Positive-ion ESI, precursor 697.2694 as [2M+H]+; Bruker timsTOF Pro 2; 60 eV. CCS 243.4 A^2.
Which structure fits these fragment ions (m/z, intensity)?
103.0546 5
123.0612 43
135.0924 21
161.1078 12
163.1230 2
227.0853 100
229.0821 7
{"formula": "C18H21FN2O2S", "precursor_ion": "C36H43F2N4O4S2+", "fragments": "161.1078 C10H13N2+; 103.0546 C8H7+", "smiles": "Cc1ccc(NC(C)c2ccccc2F)cc1N1CCCS1(=O)=O"}
